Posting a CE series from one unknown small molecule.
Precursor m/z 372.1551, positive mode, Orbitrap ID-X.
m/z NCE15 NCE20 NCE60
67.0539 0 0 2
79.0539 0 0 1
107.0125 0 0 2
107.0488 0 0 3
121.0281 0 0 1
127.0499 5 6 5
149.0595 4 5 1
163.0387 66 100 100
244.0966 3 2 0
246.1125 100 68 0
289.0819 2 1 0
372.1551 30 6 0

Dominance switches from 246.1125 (C14H16NO3+) to 163.0387 (C9H7O3+) across the collision energy range.
Adduct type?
[M+H]+
Elemental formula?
C19H21N3O5
Q: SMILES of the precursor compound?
COc1cnc(OC2CCN(C(=O)c3cccc4c3OCCO4)CC2)nc1
